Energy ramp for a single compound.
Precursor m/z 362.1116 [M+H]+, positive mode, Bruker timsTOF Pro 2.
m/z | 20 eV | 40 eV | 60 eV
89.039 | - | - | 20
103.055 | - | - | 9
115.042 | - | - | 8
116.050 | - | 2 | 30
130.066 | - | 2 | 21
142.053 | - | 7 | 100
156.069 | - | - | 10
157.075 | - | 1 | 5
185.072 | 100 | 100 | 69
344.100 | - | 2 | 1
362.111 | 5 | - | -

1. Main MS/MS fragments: 142.053 C9H6N2+
2. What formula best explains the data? C18H14F3N3O2
3. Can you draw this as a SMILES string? Cc1cc(C(=O)Nc2ccc(OC(F)(F)F)cc2)nn1-c1ccccc1
